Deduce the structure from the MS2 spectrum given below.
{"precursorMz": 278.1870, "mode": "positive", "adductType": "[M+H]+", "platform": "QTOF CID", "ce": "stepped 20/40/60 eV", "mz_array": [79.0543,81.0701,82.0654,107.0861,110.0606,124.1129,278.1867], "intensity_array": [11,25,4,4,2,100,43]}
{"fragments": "124.1129 C8H14N+; 107.0861 C8H11+; 82.0654 C5H8N+; 81.0701 C6H9+; 79.0543 C6H7+", "formula": "C15H23N3O2", "smiles": "c1(CC)cc(CNC(=O)C2CC3CCCCC3N2)on1", "name": "N-[(3-ethyl-1,2-oxazol-5-yl)methyl]-octahydro-1H-indole-2-carboxamide"}
